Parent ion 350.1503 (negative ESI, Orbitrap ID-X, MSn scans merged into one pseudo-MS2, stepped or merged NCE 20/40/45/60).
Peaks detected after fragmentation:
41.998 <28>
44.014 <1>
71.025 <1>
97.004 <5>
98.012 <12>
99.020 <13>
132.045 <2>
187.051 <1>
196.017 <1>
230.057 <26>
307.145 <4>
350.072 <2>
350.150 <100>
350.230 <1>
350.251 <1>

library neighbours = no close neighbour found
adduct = [M-H]-
candidate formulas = C15H22ClN7O (+0.4 ppm), C20H21N3O3 (-2.0 ppm), C12H23ClFN7O2 (-2.9 ppm), C15H24F3N3OS (-4.7 ppm); 28 CHNOPSFCl formulas within 5 ppm
formula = C20H21N3O3
fragments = 230.057 C11H8N3O3-, 99.020 C3H3N2O2-, 98.012 C3H2N2O2-, 97.004 C3HN2O2-, 41.998 CNO-
diagnostic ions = 41.998 = cyanate
smiles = CC(C)(C(=O)Nc1ccc(CC2NC(=O)NC2=O)cc1)c1ccccc1
